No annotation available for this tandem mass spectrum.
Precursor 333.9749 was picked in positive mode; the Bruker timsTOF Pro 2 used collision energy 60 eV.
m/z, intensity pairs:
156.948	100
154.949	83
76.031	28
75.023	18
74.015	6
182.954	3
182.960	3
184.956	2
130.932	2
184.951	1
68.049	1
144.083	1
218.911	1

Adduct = [M+H]+
Neutral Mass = 332.9670
Precursor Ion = C11H13BrNO4S+
Fragments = 154.949 C6H4Br+, 76.031 C6H4+, 75.023 C6H3+, 74.015 C6H2+
Formula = C11H12BrNO4S
Rdbe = 6
Groups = carboxylic acid; sulfonamide; benzene ring; pyrrolidine; aryl bromide
Smiles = O=C(O)C1CCN(S(=O)(=O)c2ccc(Br)cc2)C1
